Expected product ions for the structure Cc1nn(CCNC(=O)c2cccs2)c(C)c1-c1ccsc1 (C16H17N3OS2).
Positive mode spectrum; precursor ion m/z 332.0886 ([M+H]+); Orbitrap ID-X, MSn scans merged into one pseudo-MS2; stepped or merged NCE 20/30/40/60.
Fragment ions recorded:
over 30%	110.990 [C5H3OS+] / 154.032 [C7H8NOS+]
5 to 30%	82.995 [C4H3S+]
up to 5%	179.064 [C9H11N2S+] / 332.088 [C16H18N3OS2+]
